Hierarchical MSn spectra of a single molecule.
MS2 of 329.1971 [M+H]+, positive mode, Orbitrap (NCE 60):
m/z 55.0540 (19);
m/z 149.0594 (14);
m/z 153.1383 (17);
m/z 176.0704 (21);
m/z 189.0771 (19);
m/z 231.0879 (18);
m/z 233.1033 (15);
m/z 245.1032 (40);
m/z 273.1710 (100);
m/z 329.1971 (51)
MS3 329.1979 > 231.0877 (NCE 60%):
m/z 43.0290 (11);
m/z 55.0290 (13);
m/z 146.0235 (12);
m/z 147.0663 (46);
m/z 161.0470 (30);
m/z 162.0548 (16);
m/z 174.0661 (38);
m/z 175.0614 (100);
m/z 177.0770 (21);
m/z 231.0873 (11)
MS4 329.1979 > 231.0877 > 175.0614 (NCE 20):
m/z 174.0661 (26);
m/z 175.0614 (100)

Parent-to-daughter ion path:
C18H25N4O2+ -(C7H14)-> C11H11N4O2+ -(C3H4O)-> C8H7N4O+
Formula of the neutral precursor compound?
C18H24N4O2
Structure, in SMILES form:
CC1CCN(c2nnc(-c3ccc4c(c3)OCCO4)n2C)CC1C
